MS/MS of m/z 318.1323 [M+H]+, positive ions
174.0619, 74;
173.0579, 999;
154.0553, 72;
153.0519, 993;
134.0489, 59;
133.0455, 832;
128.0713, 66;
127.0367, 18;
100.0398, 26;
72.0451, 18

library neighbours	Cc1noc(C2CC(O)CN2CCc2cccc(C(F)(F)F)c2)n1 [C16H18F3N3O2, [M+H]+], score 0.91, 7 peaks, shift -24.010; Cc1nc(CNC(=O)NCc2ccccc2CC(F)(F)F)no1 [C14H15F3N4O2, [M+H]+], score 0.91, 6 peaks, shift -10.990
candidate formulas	C12H19F4NO4 (0.0 ppm), C10H16FN7O4 (+0.8 ppm), C15H18F3NO3 (+3.6 ppm), C10H21F2N3O4S (+9.3 ppm); 46 CHNOPSFCl formulas within 10 ppm
formula	C15H18F3NO3
fragments	173.0579 C9H8F3+, 128.0713 C6H10NO2+
groups	carboxylic acid, amide, benzene ring, trifluoromethyl
smiles	O=C(C(C)C(=O)O)N(CC)C(C)c1cccc(C(F)(F)F)c1
instrument	Bruker timsTOF Pro 2
collision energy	40 eV
